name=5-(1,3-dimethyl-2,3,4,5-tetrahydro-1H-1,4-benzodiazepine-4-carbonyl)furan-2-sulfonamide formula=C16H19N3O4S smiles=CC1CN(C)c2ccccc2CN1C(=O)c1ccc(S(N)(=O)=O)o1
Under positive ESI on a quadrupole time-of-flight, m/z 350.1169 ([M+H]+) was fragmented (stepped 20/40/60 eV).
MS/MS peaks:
111.0082 14
120.0815 8 C8H10N+
144.0812 29 C10H10N+
145.0889 50 C10H11N+
160.1125 83 C11H14N+
173.9861 63 C5H4NO4S+
231.0441 100
350.1177 46 C16H20N3O4S+
CCS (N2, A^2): 176.5
